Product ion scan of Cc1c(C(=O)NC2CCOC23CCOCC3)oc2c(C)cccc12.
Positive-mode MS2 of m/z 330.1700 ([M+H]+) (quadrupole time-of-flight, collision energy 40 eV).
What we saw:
m/z (Th)     height       Annotation
93.0701      6            C7H9+
95.0859      8            C7H11+
97.0651      10           C6H9O+
123.0812     7            C8H11O+
151.0866     11
156.0260     10
173.0606     100          C11H9O2+
176.0315     4
184.0204     8
190.0871     21           C11H12NO2+
286.0816     4
CCS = 180.0
